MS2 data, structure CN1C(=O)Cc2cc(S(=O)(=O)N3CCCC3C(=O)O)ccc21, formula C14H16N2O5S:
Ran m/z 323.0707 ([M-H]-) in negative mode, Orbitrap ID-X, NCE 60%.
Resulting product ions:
146.0606	100	C9H8NO-
210.0224	7	C9H8NO3S-
63.9620	5	O2S-
70.9957	4
131.0370	3	C8H5NO-
120.0813	3	C8H10N-
